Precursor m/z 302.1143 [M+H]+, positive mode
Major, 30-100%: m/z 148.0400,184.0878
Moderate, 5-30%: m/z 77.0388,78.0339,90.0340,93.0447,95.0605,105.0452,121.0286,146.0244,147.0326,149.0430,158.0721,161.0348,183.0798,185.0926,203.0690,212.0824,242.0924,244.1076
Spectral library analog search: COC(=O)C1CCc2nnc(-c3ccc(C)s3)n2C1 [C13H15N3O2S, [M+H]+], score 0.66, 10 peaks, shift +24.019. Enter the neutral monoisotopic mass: 301.1063. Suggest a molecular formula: C15H15N3O4. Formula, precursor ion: C15H16N3O4+. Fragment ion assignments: 242.0924 C13H12N3O2+; 184.0878 C11H10N3+; 105.0452 C6H5N2+. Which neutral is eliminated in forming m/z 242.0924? C2H4O2. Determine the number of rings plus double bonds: 10. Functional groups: ester; methoxy; benzene ring. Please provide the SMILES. c1cc(-c2nnc3n2CC(C(=O)OC)CC3)cc2c1OCO2. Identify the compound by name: methyl 3-(1,3-dioxaindan-5-yl)-5H,6H,7H,8H-[1,2,4]triazolo[4,3-a]pyridine-6-carboxylate. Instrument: Bruker timsTOF Pro 2. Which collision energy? 60 eV. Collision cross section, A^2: 166.2.
